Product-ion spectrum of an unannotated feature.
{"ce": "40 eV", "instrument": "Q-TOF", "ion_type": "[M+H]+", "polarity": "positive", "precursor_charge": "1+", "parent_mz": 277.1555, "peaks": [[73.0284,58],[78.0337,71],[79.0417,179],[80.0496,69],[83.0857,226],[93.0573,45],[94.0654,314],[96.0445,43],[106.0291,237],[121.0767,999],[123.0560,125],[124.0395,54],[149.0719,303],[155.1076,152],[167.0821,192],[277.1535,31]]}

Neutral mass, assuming [M+H]+: 277.1555 - 1.0073 = 276.1482 Da.
Mass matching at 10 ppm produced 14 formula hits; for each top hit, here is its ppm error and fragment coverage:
C8H20N8OS +0.5 ppm, 82%
C15H20N2O3 +3.0 ppm, 100%
C9H21N6O2P +6.7 ppm, 82%
C8H17FN8O2 +8.6 ppm, 77%
The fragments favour C15H20N2O3 (+3.0 ppm; RDBE 7).
Fragment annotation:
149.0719 C8H9N2O+, loss of C7H12O2
121.0767 C7H9N2+, loss of C8H12O3
106.0291 C6H4NO+, loss of C9H17NO2
94.0654 C6H8N+, loss of C9H13NO3
83.0857 C6H11+, loss of C9H10N2O3
Everything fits O=C(NCCOC(=O)C1CCCCC1)c1ccncc1, a C15H20N2O3 molecule.
